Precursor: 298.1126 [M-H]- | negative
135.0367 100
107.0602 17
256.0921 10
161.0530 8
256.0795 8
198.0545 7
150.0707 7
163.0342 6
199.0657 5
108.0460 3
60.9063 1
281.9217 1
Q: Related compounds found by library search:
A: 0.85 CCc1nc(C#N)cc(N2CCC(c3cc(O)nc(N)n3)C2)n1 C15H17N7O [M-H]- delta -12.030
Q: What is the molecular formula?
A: C15H14FN5O
Q: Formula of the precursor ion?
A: C15H13FN5O-
Q: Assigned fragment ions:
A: 256.0921 C14H11FN3O-; 256.0795 C13H9FN4O-; 161.0530 C9H6FN2-; 135.0367 C7H4FN2-; 107.0602 C6H7N2-
Q: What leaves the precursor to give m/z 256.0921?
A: CH2N2
Q: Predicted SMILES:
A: c1(O)cc(C2CCN(c3cccc(F)c3C#N)C2)nc(N)n1
Q: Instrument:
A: Bruker timsTOF Pro 2
Q: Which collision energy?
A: 40 eV
Q: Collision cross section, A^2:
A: 186.1
